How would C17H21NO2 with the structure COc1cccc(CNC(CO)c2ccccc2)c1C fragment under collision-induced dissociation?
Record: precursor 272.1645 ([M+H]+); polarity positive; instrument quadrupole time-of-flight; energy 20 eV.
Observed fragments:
intense at m/z 135.0811 [C9H11O+].
moderate at m/z 105.0705 [C8H9+] 121.0652 [C8H9O+].
faint at m/z 103.0549 [C8H7+] 272.1654 [C17H22NO2+].
Collision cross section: 167.0
